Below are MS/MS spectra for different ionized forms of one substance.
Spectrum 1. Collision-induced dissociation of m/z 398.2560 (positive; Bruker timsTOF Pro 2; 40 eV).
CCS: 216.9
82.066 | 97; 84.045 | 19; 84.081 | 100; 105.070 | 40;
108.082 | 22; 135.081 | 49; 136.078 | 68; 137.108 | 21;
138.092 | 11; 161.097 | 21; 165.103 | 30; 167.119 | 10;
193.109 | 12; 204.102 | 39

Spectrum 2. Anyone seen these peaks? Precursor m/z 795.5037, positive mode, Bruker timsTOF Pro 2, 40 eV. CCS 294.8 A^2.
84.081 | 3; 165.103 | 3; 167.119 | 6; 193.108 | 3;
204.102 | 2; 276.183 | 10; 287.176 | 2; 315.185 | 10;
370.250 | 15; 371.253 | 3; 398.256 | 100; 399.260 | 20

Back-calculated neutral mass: 397.2487 from 398.2560 as [M+H]+; 397.2482 from 795.5037 as [2M+H]+.
formula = C22H31N5O2
fragments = from the [2M+H]+ precursor, 398.256 C22H32N5O2+; 276.183 C14H22N5O+; 193.108 C9H13N4O+; 84.081 C5H10N+
smiles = Cc1cccc(C)c1OC1CCN(C(=O)c2nnn(C3CCNCC3)c2C)CC1
